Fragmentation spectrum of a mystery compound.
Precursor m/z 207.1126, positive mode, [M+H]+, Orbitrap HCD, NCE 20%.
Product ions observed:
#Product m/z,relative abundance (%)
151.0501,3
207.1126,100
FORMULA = C11H14N2O2
SMILES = C1CN(c2cc(C(=O)O)ccn2)CC1C
